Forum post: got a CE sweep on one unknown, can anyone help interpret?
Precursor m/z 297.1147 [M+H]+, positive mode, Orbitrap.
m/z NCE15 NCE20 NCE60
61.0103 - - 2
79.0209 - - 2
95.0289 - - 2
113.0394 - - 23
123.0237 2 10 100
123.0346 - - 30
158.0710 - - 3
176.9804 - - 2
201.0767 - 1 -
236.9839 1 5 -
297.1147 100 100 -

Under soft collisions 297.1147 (C16H14FN4O+) leads; under hard collisions 123.0237 (C7H4FO+) leads.
Fragments: 123.0237 C7H4FO+
Formula: C16H13FN4O
Smiles: c1cc(C(=O)Nc2cccc(-c3ncn(C)n3)c2)ccc1F
